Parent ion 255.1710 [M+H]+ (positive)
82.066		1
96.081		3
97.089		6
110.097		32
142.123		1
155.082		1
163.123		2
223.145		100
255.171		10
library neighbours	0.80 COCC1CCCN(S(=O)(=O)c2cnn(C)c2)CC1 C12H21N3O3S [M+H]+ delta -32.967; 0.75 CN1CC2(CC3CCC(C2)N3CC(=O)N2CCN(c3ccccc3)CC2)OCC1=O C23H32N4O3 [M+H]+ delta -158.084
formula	C13H22N2O3
precursor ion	C13H23N2O3+
smiles	COCc1cc(CN2CCCC(C)(OC)C2)no1
instrument	Bruker timsTOF Pro 2
collision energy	20 eV
ccs	161.3
